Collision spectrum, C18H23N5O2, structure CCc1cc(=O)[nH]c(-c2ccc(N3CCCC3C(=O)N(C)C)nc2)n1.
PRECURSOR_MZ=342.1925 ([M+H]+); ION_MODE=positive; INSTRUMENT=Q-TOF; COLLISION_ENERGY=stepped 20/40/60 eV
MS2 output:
91.0548/26,98.0602/25 [C5H8NO+],172.0873/85 [C10H10N3+]
200.0821/89 [C11H10N3O+],241.1088/44 [C13H13N4O+],253.1082/48 [C14H13N4O+]
254.1162/61,267.1241/22 [C15H15N4O+],269.1400/1000 [C15H17N4O+]
297.1346/244 [C16H17N4O2+],342.1931/53 [C18H24N5O2+]
Ion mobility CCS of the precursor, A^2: 187.8
